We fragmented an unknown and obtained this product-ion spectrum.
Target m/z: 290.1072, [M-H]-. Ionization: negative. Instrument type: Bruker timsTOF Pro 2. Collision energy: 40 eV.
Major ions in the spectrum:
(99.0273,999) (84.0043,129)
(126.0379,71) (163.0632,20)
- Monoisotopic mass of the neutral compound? 291.1154
- Looking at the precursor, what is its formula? C13H16N5OS-
- Can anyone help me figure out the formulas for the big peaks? 126.0379 C6H8NS-
- The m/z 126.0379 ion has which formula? C6H8NS-
- Loss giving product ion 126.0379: C7H8N4O
- From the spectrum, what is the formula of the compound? C13H17N5OS
- What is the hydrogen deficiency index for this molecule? 8
- Moieties: amide, thiazole
- What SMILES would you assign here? CC(C)c1ncsc1C(=O)Nc1nnc2n1CCCC2
